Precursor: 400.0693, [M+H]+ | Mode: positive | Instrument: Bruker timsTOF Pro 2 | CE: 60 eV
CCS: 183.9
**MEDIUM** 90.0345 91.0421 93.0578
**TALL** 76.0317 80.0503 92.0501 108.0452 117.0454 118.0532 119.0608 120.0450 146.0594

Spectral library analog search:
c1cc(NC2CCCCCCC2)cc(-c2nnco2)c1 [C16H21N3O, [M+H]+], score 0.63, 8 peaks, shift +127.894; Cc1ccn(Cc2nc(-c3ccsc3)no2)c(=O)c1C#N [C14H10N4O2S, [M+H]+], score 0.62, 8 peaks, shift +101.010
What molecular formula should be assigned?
C15H12F3N5O3S
Count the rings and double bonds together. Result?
11
Top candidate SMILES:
S(=O)(=O)(Nc1ccccc1OCC(F)(F)F)c1cccc(-n2cnnn2)c1
